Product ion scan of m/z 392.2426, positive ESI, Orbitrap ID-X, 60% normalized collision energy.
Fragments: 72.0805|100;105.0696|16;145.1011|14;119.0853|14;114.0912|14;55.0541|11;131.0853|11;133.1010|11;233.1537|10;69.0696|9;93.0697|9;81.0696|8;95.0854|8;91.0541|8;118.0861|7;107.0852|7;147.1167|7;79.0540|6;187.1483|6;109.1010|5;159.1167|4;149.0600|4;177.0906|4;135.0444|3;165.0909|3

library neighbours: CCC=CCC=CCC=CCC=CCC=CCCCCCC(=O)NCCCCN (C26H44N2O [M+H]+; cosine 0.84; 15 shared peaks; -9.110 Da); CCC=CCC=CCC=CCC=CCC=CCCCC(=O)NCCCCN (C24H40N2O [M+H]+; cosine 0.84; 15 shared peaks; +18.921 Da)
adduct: [M+H]+
neutral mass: 391.2359
candidate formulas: C22H33NO5 (-1.4 ppm), C18H29F4N5 (-1.5 ppm), C15H30F5N5O (-4.4 ppm), C20H32F3NO3 (+4.8 ppm); 17 CHNOPSFCl formulas within 5 ppm
formula: C22H33NO5
fragments: 145.1011 C11H13+; 133.1010 C10H13+; 131.0853 C10H11+; 119.0853 C9H11+; 114.0912 C6H12NO+; 105.0696 C8H9+; 72.0805 C4H10N+; 55.0541 C4H7+
diagnostic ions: 72.0805 = valine immonium, 69.0696 = prenyl cation
rdbe: 7
groups: ester, lactone, amide
smiles: CC(=O)NC(C(=O)OC1CCC(C)(C)C2CCC3=C(COC3=O)C12C)C(C)C
name: Purpuride
reported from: Penicillium purpurogenum
